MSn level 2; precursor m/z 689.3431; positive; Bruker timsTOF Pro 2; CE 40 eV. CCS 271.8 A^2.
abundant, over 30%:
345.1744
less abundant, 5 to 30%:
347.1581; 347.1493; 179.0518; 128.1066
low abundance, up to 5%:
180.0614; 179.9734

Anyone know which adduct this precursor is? [2M+H]+. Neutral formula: C18H24N4OS. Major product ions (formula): 345.1744 C18H25N4OS+; 179.0518 C10H11OS+. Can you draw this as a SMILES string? CCSCc1ccc(C(=O)N2CCC(c3n[nH]c(C)n3)CC2)cc1.
